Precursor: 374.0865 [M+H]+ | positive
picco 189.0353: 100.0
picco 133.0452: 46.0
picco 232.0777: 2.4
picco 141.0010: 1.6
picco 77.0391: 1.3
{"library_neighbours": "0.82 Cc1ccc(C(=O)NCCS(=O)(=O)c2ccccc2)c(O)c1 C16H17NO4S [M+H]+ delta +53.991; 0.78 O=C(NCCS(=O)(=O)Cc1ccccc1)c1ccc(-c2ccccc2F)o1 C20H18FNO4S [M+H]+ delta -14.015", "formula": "C19H16FNO4S", "smiles": "O=C(NCCS(=O)(=O)c1ccccc1)c1ccc(-c2ccccc2F)o1", "instrument": "Bruker timsTOF Pro 2", "collision_energy": "40 eV", "ccs": "187.1"}
